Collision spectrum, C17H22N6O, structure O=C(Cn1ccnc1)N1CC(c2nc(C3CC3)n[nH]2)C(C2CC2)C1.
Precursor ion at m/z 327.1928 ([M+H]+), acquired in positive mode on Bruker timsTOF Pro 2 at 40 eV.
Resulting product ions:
Big peaks (>30%): [109.0400 [C5H5N2O+]	110.0719 [C5H8N3+]	122.0968 [C8H12N+]	189.1139 [C10H13N4+]	190.1342 [C11H16N3+]	219.1613 [C12H19N4+]	231.1607 [C13H19N4+]	259.1553 [C14H19N4O+]]
Mid-size peaks (5-30%): [81.0454 [C4H5N2+]	94.0657 [C6H8N+]	95.0610	108.0814 [C7H10N+]	110.0966 [C7H12N+]	136.0874 [C7H10N3+]	148.0872 [C8H10N3+]	160.0871 [C9H10N3+]	175.1005	188.1186 [C11H14N3+]	202.1343 [C12H16N3+]	217.1447 [C12H17N4+]]
Collision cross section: 188.8
